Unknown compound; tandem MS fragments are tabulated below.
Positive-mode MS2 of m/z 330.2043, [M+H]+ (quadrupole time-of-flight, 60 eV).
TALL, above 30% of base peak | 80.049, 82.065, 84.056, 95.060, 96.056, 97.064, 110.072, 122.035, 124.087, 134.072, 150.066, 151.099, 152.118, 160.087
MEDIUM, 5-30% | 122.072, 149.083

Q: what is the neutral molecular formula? C16H23N7O. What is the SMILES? CCn1nc(NC(=O)C2Cn3c(C)nnc3CN2C)cc1C1CC1.
